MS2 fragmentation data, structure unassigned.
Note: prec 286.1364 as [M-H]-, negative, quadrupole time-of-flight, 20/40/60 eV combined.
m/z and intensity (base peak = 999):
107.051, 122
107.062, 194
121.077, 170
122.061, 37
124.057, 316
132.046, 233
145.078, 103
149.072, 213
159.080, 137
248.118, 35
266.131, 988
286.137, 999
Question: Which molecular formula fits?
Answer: C16H18FN3O
Question: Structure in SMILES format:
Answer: Cc1ccc(F)c(NC(=O)C2CCc3cnc(C)n3C2)c1
Question: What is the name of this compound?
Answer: N-(2-fluoro-5-methylphenyl)-3-methyl-5H,6H,7H,8H-imidazo[1,5-a]pyridine-6-carboxamide
